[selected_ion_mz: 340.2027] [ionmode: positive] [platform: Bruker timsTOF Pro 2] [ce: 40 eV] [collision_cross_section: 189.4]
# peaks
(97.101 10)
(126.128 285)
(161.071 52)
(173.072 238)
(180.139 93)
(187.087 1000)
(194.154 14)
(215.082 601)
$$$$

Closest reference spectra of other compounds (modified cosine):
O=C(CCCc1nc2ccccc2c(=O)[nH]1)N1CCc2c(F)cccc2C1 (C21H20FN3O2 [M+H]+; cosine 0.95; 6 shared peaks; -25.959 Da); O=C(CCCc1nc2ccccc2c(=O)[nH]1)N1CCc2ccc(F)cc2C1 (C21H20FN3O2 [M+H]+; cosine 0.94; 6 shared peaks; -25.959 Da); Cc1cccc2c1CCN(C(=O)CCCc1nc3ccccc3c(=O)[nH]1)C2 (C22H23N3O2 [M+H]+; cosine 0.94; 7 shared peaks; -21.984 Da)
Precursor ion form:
[M+H]+
What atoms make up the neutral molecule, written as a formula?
C20H25N3O2
Top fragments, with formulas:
215.082 C12H11N2O2+; 187.087 C11H11N2O+; 180.139 C11H18NO+; 173.072 C10H9N2O+; 161.071 C9H9N2O+; 126.128 C8H16N+
Give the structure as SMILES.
c12ccccc1nc(CCCC(=O)N1CCC(CC3CC3)C1)[nH]c2=O
